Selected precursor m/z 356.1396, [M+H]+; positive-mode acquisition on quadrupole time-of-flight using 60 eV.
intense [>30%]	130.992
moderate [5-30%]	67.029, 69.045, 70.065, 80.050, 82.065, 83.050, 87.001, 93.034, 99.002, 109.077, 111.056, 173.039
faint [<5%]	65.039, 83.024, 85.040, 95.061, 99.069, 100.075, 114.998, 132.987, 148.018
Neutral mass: 355.1314
Candidate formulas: C17H20F3N3S (-1.9 ppm), C11H19F6N3O3 (-2.1 ppm), C14H21N5O4S (+2.5 ppm); 72 CHNOPSFCl formulas within 10 ppm
Which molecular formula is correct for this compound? C14H21N5O4S
Write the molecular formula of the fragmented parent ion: C14H22N5O4S+
MS2 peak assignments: 130.992 C3H3N2O2S+; 109.077 C6H9N2+; 87.001 C2H3N2S+; 82.065 C5H8N+; 80.050 C5H6N+
What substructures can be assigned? sulfonamide, imidazole
Suggested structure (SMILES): Cc1noc(C2CCC(CNS(=O)(=O)c3cn(C(C)C)cn3)O2)n1
